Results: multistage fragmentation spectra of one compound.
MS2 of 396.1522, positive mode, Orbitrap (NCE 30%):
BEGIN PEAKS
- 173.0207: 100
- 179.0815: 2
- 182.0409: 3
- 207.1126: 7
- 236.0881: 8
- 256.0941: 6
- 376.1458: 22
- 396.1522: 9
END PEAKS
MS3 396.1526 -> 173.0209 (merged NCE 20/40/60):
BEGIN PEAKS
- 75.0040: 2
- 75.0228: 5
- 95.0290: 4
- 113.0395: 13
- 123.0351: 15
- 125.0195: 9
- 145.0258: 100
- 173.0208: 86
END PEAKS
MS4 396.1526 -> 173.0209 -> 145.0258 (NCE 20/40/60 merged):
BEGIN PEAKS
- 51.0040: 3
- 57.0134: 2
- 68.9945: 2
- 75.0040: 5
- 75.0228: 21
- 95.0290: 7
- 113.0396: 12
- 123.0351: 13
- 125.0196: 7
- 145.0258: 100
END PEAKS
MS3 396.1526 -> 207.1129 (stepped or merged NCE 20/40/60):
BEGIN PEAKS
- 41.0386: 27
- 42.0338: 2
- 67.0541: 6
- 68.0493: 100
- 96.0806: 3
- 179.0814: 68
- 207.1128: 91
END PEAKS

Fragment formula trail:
C19H21F3N3O3+ -(C11H17N3O2)-> C8H4F3O+ -(CO)-> C7H4F3+
C19H21F3N3O3+ -(C8H6F3NO)-> C11H15N2O2+
Adduct	[M+H]+
Formula	C19H20F3N3O3
Smiles	O=C(c1ccccc1C(F)(F)F)N1CCC(N2CC(=O)N(C3CC3)C2=O)CC1
Name	3-cyclopropyl-1-{1-[2-(trifluoromethyl)benzoyl]piperidin-4-yl}imidazolidine-2,4-dione
